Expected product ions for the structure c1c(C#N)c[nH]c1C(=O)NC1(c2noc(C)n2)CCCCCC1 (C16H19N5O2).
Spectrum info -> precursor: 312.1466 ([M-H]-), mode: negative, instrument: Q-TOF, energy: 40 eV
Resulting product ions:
tall (above 30% of base peak): m/z 83.026 [C3H3N2O-]
medium (5-30%): m/z 91.031 [C5H3N2-]; 228.116 [C13H14N3O-]; 252.126 [C14H14N5-]; 176.119 [C10H14N3-]
short (below 5%): m/z 90.023 [C5H2N2-]
CCS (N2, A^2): 181.9
